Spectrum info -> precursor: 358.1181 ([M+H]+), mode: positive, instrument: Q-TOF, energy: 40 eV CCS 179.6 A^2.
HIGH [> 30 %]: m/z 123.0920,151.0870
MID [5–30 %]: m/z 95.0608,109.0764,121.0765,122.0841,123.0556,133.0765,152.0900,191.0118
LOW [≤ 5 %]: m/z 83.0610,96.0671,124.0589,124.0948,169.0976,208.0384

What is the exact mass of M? 357.1100. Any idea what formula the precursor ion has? C16H16F4N3O2+. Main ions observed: 191.0118 C8H3F4O+, 151.0870 C8H11N2O+, 123.0920 C7H11N2+, 123.0556 C6H7N2O+, 122.0841 C7H10N2+, 121.0765 C7H9N2+, 109.0764 C6H9N2+, 95.0608 C5H7N2+. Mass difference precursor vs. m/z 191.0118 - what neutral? C8H13N3O. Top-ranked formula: C16H15F4N3O2. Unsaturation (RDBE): 9. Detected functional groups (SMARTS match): amide; benzene ring; imidazole; trifluoromethyl; aryl fluoride. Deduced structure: Cc1c[nH]c(C2(NC(=O)c3cccc(C(F)(F)F)c3F)CCOC2)n1.
